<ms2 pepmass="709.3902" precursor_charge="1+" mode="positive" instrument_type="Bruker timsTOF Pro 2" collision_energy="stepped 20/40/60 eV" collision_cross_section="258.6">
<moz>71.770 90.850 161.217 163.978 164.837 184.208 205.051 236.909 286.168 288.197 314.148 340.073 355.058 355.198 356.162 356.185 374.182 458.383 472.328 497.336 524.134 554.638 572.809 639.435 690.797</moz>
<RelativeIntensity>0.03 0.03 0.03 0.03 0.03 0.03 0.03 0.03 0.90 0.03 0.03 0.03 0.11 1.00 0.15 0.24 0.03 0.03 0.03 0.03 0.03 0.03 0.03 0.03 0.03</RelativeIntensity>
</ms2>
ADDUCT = [2M+H]+
FORMULA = C17H22N8O
SMILES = c1(-c2c(C)nn(C)c2C)cc(C(=O)N2CCCC2Cn2cncn2)[nH]n1
